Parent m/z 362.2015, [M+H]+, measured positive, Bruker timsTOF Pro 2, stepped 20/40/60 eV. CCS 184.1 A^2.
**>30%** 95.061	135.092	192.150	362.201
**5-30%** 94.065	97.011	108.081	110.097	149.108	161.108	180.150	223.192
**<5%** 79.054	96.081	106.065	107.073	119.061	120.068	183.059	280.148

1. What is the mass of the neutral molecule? 361.1936
2. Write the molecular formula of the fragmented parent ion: C18H28N5OS+
3. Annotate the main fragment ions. 223.192 C12H23N4+, 192.150 C11H18N3+, 180.150 C10H18N3+, 161.108 C10H13N2+, 149.108 C9H13N2+, 135.092 C8H11N2+, 110.097 C7H12N+, 95.061 C5H7N2+
4. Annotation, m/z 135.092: C8H11N2+
5. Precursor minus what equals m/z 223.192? C6H5NOS
6. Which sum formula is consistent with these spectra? C18H27N5OS
7. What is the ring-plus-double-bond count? 8
8. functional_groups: tertiary amine; urea; piperidine; thiophene; pyrazole
9. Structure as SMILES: CN(CC1CCCN(C)C1c1cnn(C)c1)C(=O)NCc1ccsc1
